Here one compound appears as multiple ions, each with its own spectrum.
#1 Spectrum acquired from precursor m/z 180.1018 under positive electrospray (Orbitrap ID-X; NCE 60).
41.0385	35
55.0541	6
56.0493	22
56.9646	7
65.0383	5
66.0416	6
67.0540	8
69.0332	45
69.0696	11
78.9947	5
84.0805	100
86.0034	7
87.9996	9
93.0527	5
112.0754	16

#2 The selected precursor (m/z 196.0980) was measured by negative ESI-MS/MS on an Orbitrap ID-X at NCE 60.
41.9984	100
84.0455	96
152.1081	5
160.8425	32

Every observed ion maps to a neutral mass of 197.1051 from 180.1018 as [M+H-H2O]+, 197.1053 from 196.0980 as [M-H]-.
Question: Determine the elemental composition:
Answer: C10H15NO3
Question: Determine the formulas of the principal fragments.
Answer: from the [M+H-H2O]+ precursor, 112.0754 C6H10NO+; 84.0805 C5H10N+; 69.0332 C4H5O+; 56.0493 C3H6N+; 41.0385 C3H5+
Question: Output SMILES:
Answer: OC(=O)C1CCCN(C(=O)C2CC2)C1
